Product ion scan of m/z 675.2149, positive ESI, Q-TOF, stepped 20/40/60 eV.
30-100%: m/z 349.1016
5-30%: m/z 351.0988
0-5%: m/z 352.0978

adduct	[2M+Na]+
neutral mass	326.1123
formula	C15H22N2O2S2
fragments	349.1016 C15H22N2NaO2S2+
